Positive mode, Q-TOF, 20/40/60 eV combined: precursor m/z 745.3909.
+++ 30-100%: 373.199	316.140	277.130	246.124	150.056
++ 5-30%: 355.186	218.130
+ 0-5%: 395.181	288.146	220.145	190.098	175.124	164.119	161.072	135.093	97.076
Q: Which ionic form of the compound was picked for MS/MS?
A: [2M+H]+
Q: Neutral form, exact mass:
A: 372.1910
Q: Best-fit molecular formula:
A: C18H24N6O3
Q: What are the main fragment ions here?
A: 373.199 C18H25N6O3+; 246.124 C13H16N3O2+; 150.056 C8H8NO2+
Q: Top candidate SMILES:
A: CCc1nnc(CNC(=O)C2CC(=O)N(C3CC3)C2c2cnn(C)c2C)o1
